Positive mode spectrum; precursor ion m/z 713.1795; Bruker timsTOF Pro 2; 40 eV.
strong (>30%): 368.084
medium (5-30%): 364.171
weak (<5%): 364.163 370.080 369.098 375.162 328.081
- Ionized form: [2M+Na]+
- Best-fit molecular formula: C17H16FN3O2S
